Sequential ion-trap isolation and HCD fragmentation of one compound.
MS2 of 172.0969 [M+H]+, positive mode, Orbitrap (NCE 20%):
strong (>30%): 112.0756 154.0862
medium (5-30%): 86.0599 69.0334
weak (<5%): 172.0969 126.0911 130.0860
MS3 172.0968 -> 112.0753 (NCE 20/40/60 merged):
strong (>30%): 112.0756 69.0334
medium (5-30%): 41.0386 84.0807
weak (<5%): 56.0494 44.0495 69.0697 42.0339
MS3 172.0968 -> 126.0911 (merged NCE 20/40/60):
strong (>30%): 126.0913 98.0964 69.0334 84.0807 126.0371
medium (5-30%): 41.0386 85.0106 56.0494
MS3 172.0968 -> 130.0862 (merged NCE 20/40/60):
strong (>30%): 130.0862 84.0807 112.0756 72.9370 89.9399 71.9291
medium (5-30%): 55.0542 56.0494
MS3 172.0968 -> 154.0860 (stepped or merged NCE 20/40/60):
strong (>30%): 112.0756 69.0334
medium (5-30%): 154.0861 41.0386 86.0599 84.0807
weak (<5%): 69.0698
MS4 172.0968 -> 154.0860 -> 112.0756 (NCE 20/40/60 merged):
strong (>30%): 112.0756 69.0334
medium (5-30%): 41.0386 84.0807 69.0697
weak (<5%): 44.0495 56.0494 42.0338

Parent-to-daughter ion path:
C8H14NO3+ -(C2H4O2)-> C6H10NO+
C8H14NO3+ -(CH2O2)-> C7H12NO+
C8H14NO3+ -(C2H2O)-> C6H12NO2+
C8H14NO3+ -(H2O)-> C8H12NO2+ -(C2H2O)-> C6H10NO+
Question: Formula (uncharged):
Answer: C8H13NO3
Question: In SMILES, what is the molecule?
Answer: CC(CC(=O)O)N1CCCC1=O
